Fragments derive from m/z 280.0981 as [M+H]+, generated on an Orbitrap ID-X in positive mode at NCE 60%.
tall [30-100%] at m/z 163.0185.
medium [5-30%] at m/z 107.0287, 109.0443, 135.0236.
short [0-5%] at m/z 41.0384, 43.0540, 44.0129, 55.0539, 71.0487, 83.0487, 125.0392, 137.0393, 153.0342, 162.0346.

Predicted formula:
C14H14FNO4
PRECURSOR_FORMULA:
C14H15FNO4+
What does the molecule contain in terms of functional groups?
amide, alcohol, benzene ring, furan, aryl fluoride
SMILES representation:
O=C(NC1(CO)CCOC1)c1cc(F)cc2ccoc12
